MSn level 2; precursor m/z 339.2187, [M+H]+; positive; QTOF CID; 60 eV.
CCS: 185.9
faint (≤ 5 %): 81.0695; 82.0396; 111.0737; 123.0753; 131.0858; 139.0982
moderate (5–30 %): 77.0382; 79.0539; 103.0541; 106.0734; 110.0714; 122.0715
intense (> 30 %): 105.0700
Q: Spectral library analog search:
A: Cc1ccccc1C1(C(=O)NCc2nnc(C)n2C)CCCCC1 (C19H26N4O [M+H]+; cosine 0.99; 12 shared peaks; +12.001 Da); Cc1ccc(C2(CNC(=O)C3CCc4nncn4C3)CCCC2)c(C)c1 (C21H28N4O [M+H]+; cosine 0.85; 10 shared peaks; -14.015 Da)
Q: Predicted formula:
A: C20H26N4O
Q: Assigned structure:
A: Cc1ccccc1C1(C(=O)NCc2nnc3n2CCC3)CCCCC1
